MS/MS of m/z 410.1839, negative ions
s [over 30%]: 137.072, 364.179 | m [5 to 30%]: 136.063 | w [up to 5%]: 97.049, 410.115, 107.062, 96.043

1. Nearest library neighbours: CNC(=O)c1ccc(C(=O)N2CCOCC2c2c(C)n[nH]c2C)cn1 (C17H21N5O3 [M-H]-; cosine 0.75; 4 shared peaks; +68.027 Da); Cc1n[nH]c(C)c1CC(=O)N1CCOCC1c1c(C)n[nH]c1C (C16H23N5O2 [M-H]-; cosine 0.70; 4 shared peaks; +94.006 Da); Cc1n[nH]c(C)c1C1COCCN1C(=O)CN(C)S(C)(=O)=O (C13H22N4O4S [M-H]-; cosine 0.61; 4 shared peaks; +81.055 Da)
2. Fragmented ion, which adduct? [M+HCOO]-
3. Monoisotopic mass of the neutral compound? 365.1852
4. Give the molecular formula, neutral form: C20H23N5O2
5. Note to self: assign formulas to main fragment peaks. 364.179 C20H22N5O2-; 137.072 C7H9N2O-
6. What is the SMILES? Cc1n[nH]c(C)c1C1COCCN1C(=O)c1ccc(-n2nccc2C)cc1
7. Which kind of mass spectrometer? Bruker timsTOF Pro 2
8. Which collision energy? stepped 20/40/60 eV
9. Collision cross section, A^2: 197.0
